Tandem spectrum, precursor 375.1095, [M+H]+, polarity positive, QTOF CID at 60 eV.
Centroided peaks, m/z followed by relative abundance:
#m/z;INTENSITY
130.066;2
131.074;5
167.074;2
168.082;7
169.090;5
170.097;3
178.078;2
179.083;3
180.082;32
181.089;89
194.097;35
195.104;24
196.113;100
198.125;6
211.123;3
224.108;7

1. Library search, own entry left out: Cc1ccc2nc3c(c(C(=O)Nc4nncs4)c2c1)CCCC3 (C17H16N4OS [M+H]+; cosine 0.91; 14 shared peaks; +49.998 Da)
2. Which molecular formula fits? C18H16F2N4OS
3. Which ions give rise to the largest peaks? 224.108 C15H14NO+, 196.113 C14H14N+
4. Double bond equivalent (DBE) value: 12
5. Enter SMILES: Cc1ccc2nc3c(c(C(=O)Nc4nnc(C(F)F)s4)c2c1)CCCC3
